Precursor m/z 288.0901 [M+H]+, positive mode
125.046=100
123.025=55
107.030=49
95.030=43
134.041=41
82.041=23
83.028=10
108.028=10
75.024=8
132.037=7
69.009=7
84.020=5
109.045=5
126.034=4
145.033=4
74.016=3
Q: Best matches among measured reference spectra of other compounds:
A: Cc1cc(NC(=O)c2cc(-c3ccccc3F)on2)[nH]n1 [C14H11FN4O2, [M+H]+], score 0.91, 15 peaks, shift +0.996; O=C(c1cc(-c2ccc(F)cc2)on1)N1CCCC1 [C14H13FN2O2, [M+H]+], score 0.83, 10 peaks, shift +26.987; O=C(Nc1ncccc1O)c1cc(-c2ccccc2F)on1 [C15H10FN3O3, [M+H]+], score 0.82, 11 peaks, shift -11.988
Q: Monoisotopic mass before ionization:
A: 287.0819
Q: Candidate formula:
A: C13H10FN5O2
Q: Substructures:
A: amide; benzene ring; aryl fluoride
Q: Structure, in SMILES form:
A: Fc1ccccc1-c1cc(C(=O)Nc2n[nH]c(C)n2)no1
Q: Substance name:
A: 5-(2-fluorophenyl)-N-(5-methyl-1H-1,2,4-triazol-3-yl)-1,2-oxazole-3-carboxamide
Q: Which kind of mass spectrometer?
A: Bruker timsTOF Pro 2
Q: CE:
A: 60 eV
